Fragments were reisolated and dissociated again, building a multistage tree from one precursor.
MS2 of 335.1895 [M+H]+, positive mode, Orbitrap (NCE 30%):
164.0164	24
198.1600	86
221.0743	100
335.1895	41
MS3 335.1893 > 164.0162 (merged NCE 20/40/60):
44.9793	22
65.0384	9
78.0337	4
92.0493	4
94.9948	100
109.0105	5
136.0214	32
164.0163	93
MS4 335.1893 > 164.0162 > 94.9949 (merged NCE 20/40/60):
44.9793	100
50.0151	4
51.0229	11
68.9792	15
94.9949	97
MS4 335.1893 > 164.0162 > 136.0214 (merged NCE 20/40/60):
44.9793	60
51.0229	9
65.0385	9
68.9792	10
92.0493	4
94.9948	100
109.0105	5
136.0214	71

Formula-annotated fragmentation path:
C17H27N4OS+ -(C9H21N3)-> C8H6NOS+ -(CO)-> C7H6NS+
Q: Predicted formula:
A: C17H26N4OS
Q: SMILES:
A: CCN1CCN(CCCNC(=O)c2cc3sccc3n2C)CC1
